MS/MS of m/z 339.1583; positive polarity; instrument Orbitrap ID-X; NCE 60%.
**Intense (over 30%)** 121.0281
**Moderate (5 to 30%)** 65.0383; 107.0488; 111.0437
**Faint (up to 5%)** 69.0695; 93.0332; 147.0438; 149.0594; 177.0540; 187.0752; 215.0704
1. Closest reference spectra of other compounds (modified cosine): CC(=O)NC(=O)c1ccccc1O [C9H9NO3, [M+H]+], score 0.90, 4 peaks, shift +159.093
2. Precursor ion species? [M+H]+
3. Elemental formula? C21H22O4
4. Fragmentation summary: 121.0281 C7H5O2+, 107.0488 C7H7O+, 65.0383 C5H5+
5. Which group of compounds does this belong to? Phenylpropanoids and polyketides > Linear 1,3-diarylpropanoids
6. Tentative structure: C=C(C)C(C)c1cc(C=CC(=O)c2ccc(O)cc2)c(OC)cc1O
7. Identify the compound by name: Licochalcone E
